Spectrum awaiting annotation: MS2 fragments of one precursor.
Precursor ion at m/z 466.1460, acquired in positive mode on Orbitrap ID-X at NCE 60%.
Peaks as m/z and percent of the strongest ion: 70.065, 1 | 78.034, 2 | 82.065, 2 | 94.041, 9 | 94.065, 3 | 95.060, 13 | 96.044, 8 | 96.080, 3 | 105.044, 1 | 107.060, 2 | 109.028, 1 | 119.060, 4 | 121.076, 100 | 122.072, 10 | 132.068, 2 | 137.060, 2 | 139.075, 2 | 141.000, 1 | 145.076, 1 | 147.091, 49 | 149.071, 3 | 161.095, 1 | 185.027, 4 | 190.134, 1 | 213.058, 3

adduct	[M+H]+
formula	C21H27N3O5S2
groups	sulfone; tertiary amine; benzene ring; pyridine; piperazine
smiles	CCOc1ccc(S(=O)(=O)C2CS(=O)(=O)CC2N2CCN(c3ccccn3)CC2)cc1
name	(3R,4S)-3-[(4-ethoxyphenyl)sulfonyl]-4-[4-(2-pyridyl)piperazino]tetrahydro-1H-1lambda~6~-thiophene-1,1-dione
